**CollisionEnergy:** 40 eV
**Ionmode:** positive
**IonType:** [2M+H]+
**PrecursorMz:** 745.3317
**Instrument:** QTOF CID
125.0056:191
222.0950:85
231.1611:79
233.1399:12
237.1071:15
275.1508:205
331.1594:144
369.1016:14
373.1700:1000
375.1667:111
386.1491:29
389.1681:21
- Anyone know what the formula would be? C19H24N4O2S
- Top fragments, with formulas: 331.1594 C17H23N4OS+, 275.1508 C14H19N4O2+, 231.1611 C13H19N4+, 222.0950 C12H16NOS+, 125.0056 C6H5OS+
- Resolved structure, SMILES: C(c1cncnc1)N(C(C)=O)C1CCCN(C(=O)c2ccc(C)s2)CC1
